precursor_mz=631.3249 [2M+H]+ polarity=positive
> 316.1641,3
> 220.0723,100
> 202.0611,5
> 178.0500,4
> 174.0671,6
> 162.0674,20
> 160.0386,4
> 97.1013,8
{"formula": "C17H21N3O3", "fragments": "220.0723 C10H10N3O3+, 202.0611 C10H8N3O2+, 174.0671 C9H8N3O+, 162.0674 C8H8N3O+, 97.1013 C7H13+", "smiles": "CC1CCCC(OCC(=O)Nc2cccc(-c3nnco3)c2)C1", "instrument": "Bruker timsTOF Pro 2", "collision_energy": "60 eV", "ccs": "259.4"}
